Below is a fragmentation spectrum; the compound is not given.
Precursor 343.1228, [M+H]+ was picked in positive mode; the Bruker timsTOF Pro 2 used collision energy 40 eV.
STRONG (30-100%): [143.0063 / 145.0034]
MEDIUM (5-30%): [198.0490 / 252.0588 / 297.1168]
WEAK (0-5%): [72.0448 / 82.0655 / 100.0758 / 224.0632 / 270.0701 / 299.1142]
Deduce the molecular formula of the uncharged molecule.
C16H20ClFN2O3
Tentative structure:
CN(C)C(=O)C1CCC(C(=O)O)N(Cc2ccc(Cl)cc2F)C1
